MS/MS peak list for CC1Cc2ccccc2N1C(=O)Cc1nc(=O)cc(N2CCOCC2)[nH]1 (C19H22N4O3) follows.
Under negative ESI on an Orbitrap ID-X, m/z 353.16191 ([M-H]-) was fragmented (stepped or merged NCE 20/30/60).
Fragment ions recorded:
strong (>30%): 65.99802 220.07189
medium (5-30%): 64.01879 353.16037
weak (<5%): 89.01404 132.08150 153.06657
